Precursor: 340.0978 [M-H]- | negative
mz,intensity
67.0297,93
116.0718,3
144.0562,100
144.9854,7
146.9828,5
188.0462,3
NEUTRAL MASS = 341.1043
FORMULA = C17H16ClN5O
SMILES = O=C(NCc1cccc(Cl)c1)NCc1ccnc(-n2ccnc2)c1
INSTRUMENT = Orbitrap ID-X
COLLISION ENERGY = NCE 60%
